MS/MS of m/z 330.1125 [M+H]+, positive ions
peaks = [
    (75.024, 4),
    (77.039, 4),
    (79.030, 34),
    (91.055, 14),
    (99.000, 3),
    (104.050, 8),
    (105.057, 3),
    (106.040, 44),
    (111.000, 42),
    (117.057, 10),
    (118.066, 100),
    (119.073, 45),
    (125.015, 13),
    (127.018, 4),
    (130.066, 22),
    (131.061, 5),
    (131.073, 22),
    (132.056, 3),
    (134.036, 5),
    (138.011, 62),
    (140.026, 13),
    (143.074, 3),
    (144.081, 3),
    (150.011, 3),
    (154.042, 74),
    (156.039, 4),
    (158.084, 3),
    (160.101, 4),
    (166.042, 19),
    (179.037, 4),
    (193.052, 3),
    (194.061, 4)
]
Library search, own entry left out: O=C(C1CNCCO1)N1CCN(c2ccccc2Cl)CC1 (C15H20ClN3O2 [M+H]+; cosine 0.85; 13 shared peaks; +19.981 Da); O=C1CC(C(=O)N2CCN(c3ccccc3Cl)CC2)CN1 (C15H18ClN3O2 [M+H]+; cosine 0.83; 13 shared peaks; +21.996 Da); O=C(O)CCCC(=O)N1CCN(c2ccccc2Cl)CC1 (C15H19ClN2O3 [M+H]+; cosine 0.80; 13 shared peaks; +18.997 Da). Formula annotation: C16H16ClN5O. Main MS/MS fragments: 154.042 C8H9ClN+; 138.011 C7H5ClN+; 130.066 C9H8N+; 119.073 C8H9N+; 118.066 C8H8N+; 111.000 C6H4Cl+; 106.040 C5H4N3+; 79.030 C4H3N2+. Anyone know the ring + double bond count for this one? 11. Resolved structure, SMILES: N#Cc1nccn1CC(=O)N1CCN(c2cccc(Cl)c2)CC1. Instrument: Bruker timsTOF Pro 2. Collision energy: 60 eV. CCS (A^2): 174.7.
